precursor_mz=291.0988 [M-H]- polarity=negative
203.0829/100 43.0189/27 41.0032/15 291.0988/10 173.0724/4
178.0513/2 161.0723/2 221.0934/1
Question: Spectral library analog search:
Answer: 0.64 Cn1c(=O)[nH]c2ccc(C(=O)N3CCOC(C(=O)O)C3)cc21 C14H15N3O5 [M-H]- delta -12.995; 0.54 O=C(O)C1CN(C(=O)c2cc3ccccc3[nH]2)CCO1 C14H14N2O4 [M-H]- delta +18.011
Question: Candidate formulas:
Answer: C14H16N2O5 (+0.5 ppm), C17H21ClS (+2.8 ppm), C10H20F3O4P (+3.2 ppm), C15H12N6O (-4.0 ppm); 19 CHNOPSFCl formulas within 5 ppm
Question: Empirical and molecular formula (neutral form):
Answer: C14H16N2O5
Question: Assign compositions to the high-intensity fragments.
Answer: 203.0829 C11H11N2O2-, 173.0724 C10H9N2O-, 43.0189 C2H3O-, 41.0032 C2HO-
Question: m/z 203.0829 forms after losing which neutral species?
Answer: C3H4O3
Question: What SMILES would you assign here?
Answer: CC(=O)Nc1ccc(C(=O)N2CCOC(C(=O)O)C2)cc1
Question: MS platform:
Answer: Orbitrap ID-X
Question: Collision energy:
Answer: NCE 30
